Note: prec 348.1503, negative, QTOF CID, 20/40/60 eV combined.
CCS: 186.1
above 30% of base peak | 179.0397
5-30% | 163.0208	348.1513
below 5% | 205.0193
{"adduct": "[M-H]-", "candidate_formulas": "C16H23N5O2S (+0.9 ppm), C13H25Cl2N7 (+7.8 ppm), C11H21ClFN9O (+9.8 ppm); 51 CHNOPSFCl formulas within 10 ppm", "formula": "C16H23N5O2S", "smiles": "[nH]1nc(-c2cccs2)nc1CNC(=O)NC(CO)C1CCCCC1", "name": "1-(1-cyclohexyl-2-hydroxyethyl)-3-{[3-(thiophen-2-yl)-1H-1,2,4-triazol-5-yl]methyl}urea"}
